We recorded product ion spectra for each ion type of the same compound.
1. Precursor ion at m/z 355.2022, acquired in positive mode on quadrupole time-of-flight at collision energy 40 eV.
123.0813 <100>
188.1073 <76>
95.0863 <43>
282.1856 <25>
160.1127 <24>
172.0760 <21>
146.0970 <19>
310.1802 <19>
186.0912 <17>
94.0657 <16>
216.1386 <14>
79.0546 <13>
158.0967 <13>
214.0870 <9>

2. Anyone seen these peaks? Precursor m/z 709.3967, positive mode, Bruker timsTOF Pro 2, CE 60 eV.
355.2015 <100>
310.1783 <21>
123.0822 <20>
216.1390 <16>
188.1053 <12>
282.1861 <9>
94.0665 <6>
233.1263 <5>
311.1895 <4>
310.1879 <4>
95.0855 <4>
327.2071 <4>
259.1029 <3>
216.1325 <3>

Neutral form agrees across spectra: 354.1949 from 355.2022 as [M+H]+, 354.1947 from 709.3967 as [2M+H]+.
What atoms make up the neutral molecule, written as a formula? C21H26N2O3
Identify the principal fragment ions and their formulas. from the [M+H]+ precursor, 282.1856 C19H24NO+; 188.1073 C12H14NO+; 160.1127 C11H14N+; 123.0813 C8H11O+; 95.0863 C7H11+
Assigned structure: CCC1(c2ccc(NC(=O)C3C4CCCCC43)cc2)CCC(=O)NC1=O
